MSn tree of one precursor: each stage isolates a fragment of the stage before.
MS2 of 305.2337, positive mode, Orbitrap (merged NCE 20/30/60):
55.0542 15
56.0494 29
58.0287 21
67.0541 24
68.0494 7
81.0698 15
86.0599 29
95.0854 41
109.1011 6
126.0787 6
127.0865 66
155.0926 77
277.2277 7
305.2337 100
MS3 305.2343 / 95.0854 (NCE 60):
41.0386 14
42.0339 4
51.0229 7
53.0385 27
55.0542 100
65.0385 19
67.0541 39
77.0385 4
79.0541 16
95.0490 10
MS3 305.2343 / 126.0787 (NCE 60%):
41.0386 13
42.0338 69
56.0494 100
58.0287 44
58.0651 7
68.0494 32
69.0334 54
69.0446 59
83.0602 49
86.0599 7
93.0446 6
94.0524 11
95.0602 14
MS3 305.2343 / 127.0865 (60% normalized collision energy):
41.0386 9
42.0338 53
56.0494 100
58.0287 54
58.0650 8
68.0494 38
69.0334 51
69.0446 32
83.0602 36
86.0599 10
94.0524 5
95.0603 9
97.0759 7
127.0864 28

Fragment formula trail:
C17H29N4O+, minus C10H18N4O gives C7H11+
1. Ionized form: [M+H]+
2. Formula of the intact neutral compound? C17H28N4O
3. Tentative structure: c1cn(C2COCC2NC2CCC3(CCCCC3)CC2)nn1
4. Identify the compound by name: (3R,4S)-N-{spiro[5.5]undecan-3-yl}-4-(1H-1,2,3-triazol-1-yl)oxolan-3-amine
